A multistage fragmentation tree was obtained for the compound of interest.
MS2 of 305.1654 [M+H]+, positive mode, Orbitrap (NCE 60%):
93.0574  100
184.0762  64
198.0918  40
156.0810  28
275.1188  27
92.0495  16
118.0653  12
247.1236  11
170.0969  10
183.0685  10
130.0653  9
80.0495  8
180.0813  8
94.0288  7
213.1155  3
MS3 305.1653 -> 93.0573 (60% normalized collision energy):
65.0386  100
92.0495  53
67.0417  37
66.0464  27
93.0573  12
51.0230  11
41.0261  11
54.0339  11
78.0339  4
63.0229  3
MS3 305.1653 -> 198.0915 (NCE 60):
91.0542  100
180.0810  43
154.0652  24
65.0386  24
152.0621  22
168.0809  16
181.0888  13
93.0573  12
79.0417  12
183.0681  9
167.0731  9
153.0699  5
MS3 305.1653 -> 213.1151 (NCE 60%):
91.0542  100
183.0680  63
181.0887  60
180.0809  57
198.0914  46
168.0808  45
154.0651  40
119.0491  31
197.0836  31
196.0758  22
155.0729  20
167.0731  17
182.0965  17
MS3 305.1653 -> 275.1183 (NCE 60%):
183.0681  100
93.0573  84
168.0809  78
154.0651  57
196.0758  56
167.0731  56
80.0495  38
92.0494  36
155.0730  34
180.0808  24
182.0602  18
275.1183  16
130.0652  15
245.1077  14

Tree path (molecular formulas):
C20H21N2O+ -(C7H9N)-> C13H12NO+
C20H21N2O+ -(C6H6N)-> C14H15NO+
C20H21N2O+ -(C2H6)-> C18H15N2O+
{"formula": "C20H20N2O", "class": "Pyridines and derivatives", "smiles": "n1cccc(C=C2CC(CC)CC(=Cc3cccnc3)C2=O)c1"}
